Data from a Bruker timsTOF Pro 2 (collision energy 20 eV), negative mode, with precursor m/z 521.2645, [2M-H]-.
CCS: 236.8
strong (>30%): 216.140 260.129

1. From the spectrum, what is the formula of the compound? C15H19NO3
2. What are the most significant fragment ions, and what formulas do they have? 260.129 C15H18NO3-, 216.140 C14H18NO-
3. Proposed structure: CCN(CC1CC1)C(=O)c1cccc(CC(=O)O)c1
4. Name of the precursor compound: 2-{3-[(cyclopropylmethyl)(ethyl)carbamoyl]phenyl}acetic acid
